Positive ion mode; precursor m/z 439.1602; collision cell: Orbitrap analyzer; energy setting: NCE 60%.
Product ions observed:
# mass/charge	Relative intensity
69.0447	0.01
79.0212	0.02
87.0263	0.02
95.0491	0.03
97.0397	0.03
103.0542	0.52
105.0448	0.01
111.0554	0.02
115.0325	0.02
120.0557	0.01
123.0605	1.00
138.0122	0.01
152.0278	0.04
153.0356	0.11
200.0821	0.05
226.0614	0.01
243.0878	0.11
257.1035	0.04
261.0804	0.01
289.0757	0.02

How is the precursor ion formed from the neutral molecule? [M+H]+. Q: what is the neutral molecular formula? C23H23FN4O2S. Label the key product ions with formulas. 243.0878 C12H11N4O2+, 123.0605 C8H8F+, 103.0542 C8H7+. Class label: Benzenoids > Benzene and substituted derivatives > Benzoic acids and derivatives. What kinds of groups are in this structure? amide, thioether, benzene ring, aryl fluoride. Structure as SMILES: CC(NC(=O)c1ccc(Oc2nccnc2N2CCSCC2)cc1)c1ccc(F)cc1.
